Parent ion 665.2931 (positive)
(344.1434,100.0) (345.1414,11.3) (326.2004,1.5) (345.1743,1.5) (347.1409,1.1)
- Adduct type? [2M+Na]+
- Predicted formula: C16H23N3O2S
- Note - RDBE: 7
- Instrument: Bruker timsTOF Pro 2
- Which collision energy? 40 eV
- CCS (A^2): 247.1
